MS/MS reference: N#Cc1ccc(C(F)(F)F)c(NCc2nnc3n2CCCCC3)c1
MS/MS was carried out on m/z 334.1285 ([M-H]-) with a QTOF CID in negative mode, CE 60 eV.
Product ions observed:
#mass/charge	RelativeIntensity
130.0091	4
136.0892	3
137.0159	5
150.0159	33
157.0213	17
164.0261	3
166.0413	12
170.0233	23
177.0267	4
183.0164	3
184.0323	100
185.0514	2
252.0707	6
294.1136	5
